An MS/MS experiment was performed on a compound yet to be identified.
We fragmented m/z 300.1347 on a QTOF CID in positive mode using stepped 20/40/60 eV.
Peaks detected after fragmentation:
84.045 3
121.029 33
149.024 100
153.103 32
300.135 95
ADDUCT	[M+H]+
FRAGMENTS	149.024 C8H5O3+, 121.029 C7H5O2+
FORMULA	C16H17N3O3
GROUPS	amide; benzene ring; pyrimidine
SMILES	Cc1cc(NC(=O)c2ccc3c(c2)OCO3)nc(C(C)C)n1
